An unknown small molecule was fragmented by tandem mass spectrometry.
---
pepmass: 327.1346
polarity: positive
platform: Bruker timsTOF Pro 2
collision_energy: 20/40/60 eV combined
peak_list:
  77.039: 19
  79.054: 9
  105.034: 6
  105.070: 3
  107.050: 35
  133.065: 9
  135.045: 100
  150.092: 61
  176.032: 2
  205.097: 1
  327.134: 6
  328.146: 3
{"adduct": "[M+H]+", "formula": "C18H18N2O4", "smiles": "O=C(NCc1ccc2c(c1)OCO2)NCC1Cc2ccccc2O1"}
